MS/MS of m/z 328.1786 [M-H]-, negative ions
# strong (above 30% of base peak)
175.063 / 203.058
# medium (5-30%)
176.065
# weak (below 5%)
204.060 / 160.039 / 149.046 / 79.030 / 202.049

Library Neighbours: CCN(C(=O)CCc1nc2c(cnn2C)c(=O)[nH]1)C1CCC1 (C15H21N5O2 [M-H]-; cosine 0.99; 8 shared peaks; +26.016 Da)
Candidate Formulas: C12H26F3N5S (-0.7 ppm), C17H23N5O2 (+2.1 ppm), C9H28ClN9S (-5.5 ppm); 26 CHNOPSFCl formulas within 10 ppm
Formula: C17H23N5O2
Groups: amide, pyrazole, pyrimidine
Smiles: Cn1ncc2c(=O)[nH]c(CCC(=O)N3CC(C4CCCC4)C3)nc21
Instrument: Bruker timsTOF Pro 2
Collision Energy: 40 eV
Ccs: 180.0
